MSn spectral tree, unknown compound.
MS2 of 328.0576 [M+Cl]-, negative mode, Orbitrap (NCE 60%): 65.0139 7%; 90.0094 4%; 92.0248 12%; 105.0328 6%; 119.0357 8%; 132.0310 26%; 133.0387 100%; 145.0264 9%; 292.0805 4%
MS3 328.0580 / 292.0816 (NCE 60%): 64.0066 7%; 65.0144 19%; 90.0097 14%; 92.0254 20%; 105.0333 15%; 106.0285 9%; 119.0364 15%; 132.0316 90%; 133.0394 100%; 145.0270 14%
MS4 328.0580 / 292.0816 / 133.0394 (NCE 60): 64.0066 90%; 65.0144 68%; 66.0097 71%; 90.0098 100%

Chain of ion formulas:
C13H10ClF3N5-, minus ClH gives C13H9F3N5-, minus C8H6F3 gives C5H3N5-
FORMULA	C13H10F3N5
SMILES	FC(F)(F)c1cccc(CNc2ncnc3[nH]ncc23)c1
